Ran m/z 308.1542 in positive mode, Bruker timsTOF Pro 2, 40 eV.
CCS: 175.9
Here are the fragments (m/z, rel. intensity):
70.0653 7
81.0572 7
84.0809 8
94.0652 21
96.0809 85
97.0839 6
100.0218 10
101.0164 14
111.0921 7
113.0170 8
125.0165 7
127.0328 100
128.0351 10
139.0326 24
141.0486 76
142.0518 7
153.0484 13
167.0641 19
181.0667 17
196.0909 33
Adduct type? [M+H]+
Monoisotopic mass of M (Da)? 307.1467
Formula, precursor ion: C14H22N5OS+
Interpreted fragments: 196.0909 C9H14N3S+; 141.0486 C6H9N2S+; 139.0326 C6H7N2S+; 127.0328 C5H7N2S+; 96.0809 C6H10N+
What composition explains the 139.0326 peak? C6H7N2S+
Neutral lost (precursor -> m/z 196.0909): C5H8N2O
Elemental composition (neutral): C14H21N5OS
Degrees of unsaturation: 7
Functional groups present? tertiary amine; piperazine; thiazole
Which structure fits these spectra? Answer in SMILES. CC(C)c1nc(CN2CCN(c3nccs3)C(C)C2)no1
